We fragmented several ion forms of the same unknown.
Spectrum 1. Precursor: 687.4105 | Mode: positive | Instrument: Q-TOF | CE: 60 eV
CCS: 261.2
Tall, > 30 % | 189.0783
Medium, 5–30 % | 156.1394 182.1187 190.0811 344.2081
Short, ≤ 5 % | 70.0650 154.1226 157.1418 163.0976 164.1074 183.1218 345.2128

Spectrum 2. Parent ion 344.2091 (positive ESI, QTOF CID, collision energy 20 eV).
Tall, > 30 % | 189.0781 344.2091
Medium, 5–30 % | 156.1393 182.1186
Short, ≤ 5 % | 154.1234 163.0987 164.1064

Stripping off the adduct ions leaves 343.2016 from 687.4105 as [2M+H]+; 343.2018 from 344.2091 as [M+H]+.
1. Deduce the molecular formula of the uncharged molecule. C18H25N5O2
2. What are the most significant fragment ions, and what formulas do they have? from the [2M+H]+ precursor, 344.2081 C18H26N5O2+, 189.0783 C9H9N4O+, 182.1187 C10H16NO2+, 163.0976 C8H11N4+, 156.1394 C9H18NO+
3. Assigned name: N-{1,3-dimethyl-1H-pyrazolo[3,4-b]pyridin-5-yl}-2-(oxan-4-yl)pyrrolidine-1-carboxamide
4. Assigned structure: Cc1nn(C)c2ncc(NC(=O)N3CCCC3C3CCOCC3)cc12
